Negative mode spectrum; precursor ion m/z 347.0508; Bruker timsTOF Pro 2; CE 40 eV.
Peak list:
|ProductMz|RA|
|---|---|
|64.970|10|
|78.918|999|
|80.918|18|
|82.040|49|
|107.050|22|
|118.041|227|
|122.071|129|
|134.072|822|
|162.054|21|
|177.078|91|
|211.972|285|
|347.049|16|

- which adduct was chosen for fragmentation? [M-H]-
- Product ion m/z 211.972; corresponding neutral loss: C7H9N3
- Diagnostic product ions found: 78.918 = bromide
- Identify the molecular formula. C15H17BrN4O
- Sum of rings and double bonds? 9
- Groups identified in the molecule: amide; benzene ring; piperidine; aryl bromide
- Structure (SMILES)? n1[nH]cnc1C1CCCCN1C(=O)c1ccc(C)c(Br)c1
